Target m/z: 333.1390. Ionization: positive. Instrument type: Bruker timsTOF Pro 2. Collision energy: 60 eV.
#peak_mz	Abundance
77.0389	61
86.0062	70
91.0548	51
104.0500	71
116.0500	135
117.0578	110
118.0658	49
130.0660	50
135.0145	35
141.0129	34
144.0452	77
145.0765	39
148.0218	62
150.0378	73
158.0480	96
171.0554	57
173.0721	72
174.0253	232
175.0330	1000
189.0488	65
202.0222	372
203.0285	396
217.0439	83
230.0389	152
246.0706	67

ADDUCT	[M+H]+
FORMULA	C16H20N4O2S
SMILES	CSc1ncc(C(=O)NCC(C)(C)C(N)=O)n1-c1ccccc1
